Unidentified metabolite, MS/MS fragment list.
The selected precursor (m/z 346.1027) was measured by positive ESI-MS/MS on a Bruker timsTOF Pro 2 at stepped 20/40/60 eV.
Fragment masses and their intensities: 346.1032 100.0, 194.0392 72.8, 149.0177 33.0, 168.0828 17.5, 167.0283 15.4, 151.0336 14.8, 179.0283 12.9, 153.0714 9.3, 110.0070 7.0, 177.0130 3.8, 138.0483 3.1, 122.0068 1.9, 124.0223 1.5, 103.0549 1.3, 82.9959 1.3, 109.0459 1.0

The [M+H]+ assignment implies a neutral mass of 346.1027 - 1.0073 = 345.0954 Da.
Accurate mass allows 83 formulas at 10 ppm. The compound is C17H16FN3O2S (+2.0 ppm, 11 rings plus double bonds).
Top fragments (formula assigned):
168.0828 C9H11FNO+, loss of C8H6N2OS
153.0714 C9H10FO+, loss of C8H7N3OS
Possible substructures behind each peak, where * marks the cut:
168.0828 *NC(C)c1ccc(F)c(OC)c1
153.0714 *C(C)c1ccc(F)c(OC)c1
The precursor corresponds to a C17H16FN3O2S species with structure COc1cc(C(C)NC(=O)c2cnc3snc(C)c3c2)ccc1F.
